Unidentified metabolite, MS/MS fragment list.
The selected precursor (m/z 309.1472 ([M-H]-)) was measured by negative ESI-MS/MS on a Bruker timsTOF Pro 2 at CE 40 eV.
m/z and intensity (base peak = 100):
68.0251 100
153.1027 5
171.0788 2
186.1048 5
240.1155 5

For [M-H]- the neutral molecule weighs 309.1472 + 1.0073 = 310.1545.
Q: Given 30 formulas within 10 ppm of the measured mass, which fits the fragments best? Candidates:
C8H20ClFN10 -0.1 ppm, 100%
C16H18N6O +0.9 ppm, 100%
C12H23FN2O6 +1.5 ppm, 100%
C13H19FN6O2 -2.8 ppm, 100%
Equal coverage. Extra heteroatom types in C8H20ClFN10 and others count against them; C16H18N6O stands (+0.9 ppm, RDBE 11).
Interpreting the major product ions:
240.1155 C14H14N3O-, loss of C2H3N3
186.1048 C11H12N3-, loss of C5H5N3O
68.0251 C2H2N3-, loss of C14H15N3O
Structural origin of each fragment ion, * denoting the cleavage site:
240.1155 *CCC(=O)Nc1cc(-c2ccccc2C)nn1C
186.1048 *Nc1cc(-c2ccccc2C)nn1C
68.0251 *n1cncn1
In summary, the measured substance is Cc1ccccc1-c1cc(NC(=O)CCn2cncn2)n(C)n1, of composition C16H18N6O.
